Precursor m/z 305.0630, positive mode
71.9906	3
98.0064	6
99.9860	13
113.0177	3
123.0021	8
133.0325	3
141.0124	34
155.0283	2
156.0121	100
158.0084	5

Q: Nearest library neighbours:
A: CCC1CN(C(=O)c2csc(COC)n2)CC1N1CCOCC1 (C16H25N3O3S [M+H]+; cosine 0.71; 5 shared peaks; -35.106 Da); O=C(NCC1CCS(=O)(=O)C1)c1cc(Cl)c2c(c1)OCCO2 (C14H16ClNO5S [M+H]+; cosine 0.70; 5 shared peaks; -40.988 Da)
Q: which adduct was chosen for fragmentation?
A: [M+H]+
Q: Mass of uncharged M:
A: 304.0551
Q: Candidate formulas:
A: C17H6F2N4 (-1.1 ppm), C8H17FN2O5S2 (-1.9 ppm), C11H16N2O4S2 (+1.9 ppm); 71 CHNOPSFCl formulas within 10 ppm
Q: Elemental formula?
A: C11H16N2O4S2
Q: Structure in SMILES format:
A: C1CC(C)(NC(=O)c2csc(COC)n2)CS1(=O)=O
Q: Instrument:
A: Bruker timsTOF Pro 2
Q: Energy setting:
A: 40 eV
Q: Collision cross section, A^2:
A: 167.0
